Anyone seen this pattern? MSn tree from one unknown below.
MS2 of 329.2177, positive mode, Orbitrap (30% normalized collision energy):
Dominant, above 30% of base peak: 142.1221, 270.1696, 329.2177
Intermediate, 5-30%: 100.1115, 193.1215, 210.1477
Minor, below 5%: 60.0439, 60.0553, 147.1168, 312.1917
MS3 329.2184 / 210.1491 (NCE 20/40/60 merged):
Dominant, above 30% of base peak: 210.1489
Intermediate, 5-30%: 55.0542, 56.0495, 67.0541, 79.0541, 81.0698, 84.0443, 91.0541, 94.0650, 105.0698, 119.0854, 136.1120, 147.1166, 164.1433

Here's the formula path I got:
C15H29N4O4+, minus C3H9N3O2 gives C12H20NO2+
Q: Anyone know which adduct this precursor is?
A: [M+H]+
Q: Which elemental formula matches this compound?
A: C15H28N4O4
Q: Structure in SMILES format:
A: CCC(CC)C(NC(C)=O)C1C(N=C(N)N)CC(C(=O)O)C1O
Q: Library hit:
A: Peramivir
